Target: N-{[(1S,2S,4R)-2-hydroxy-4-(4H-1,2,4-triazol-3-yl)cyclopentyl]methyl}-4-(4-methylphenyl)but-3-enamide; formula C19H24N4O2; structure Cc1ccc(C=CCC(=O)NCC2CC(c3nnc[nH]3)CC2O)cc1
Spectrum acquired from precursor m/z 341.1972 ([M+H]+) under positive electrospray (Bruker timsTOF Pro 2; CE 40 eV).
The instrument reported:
# intense, 30-100%
131.0865 [C10H11+] / 148.0878 [C8H10N3+]
# moderate, 5-30%
91.0549 [C7H7+] / 105.0706 [C8H9+] / 120.0565 [C6H6N3+] / 165.1146 [C8H13N4+]
# faint, 0-5%
79.0551 [C6H7+] / 116.0627 [C9H8+] / 133.0643 / 136.0879 [C7H10N3+] / 159.0818 [C11H11O+]
Collision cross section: 191.6
